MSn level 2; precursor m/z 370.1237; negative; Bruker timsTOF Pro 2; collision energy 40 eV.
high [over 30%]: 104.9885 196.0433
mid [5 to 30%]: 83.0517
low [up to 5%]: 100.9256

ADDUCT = [M-H]-
FORMULA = C19H21N3O3S
SMILES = CCc1ccc(-c2noc(C(C)NS(=O)(=O)Cc3ccccc3)n2)cc1
